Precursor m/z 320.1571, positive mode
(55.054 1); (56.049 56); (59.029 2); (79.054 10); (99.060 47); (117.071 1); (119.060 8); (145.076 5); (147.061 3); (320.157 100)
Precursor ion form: [M+H]+
Calculate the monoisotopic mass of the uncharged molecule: 319.1496
Determine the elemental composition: C17H19F2N3O
Main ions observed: 145.076 C9H9N2+, 119.060 C7H7N2+, 99.060 C6H8F+, 79.054 C6H7+, 56.049 C3H6N+
What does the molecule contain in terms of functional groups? amide; benzene ring; imidazole
Putative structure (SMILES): O=C(C1CCC(F)(F)CC1)N1CC(n2cnc3ccccc32)C1
MS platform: Orbitrap ID-X, MSn scans merged into one pseudo-MS2
CE: NCE 20/40/45/60 merged
